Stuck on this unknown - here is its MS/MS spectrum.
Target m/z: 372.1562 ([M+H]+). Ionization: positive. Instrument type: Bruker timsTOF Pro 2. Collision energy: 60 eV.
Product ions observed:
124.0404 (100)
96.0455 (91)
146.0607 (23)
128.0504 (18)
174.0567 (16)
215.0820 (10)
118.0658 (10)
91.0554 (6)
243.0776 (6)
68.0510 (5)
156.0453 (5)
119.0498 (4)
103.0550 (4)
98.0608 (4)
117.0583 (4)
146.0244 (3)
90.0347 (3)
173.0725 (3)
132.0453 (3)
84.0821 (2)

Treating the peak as [M+H]+ leaves a neutral of 372.1562 - 1.0073 = 371.1489 Da.
Exam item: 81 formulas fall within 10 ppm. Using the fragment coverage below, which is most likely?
C12H21N9O3S +0.3 ppm, 98%
C19H21N3O5 +2.2 ppm, 98%
C17H23F2N3O2S +2.7 ppm, 98%
C14H22ClN7O3 +4.5 ppm, 96%
C17H18FN7O2 -4.5 ppm, 98%
Candidate C19H21N3O5 preferred (+2.2 ppm, RDBE 11); candidates such as C12H21N9O3S achieve the same coverage only with more heteroatom kinds.
Fragment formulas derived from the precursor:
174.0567 C10H8NO2+, loss of C9H14N2O3
146.0607 C9H8NO+, loss of C10H14N2O4
128.0504 C9H6N+, loss of C10H16N2O5
124.0404 C6H6NO2+, loss of C13H16N2O3
96.0455 C5H6NO+, loss of C14H16N2O4
Substructures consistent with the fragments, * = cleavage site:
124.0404 *C(=O)c1oc(C)nc1C
96.0455 *c1oc(C)nc1C
The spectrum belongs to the C19H21N3O5 compound c1ccc(NC(=O)c2oc(C)nc2C)cc1C(=O)N1CCCCC1C(=O)O.
